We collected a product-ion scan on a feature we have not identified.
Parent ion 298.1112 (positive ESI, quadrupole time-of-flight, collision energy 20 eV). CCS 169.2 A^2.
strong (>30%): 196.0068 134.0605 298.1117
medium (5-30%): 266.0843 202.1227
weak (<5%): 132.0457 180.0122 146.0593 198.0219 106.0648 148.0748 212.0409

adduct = [M+H-H2O]+
neutral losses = CH4O (methanol) to 266.0843
formula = C14H21NO5S
groups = carboxylic acid, methoxy, aniline nitrogen, sulfonamide, benzene ring
smiles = COC(CS(=O)(=O)Nc1ccc(C(=O)O)c(C)c1)C(C)C
name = 4-(2-methoxy-3-methylbutanesulfonamido)-2-methylbenzoic acid
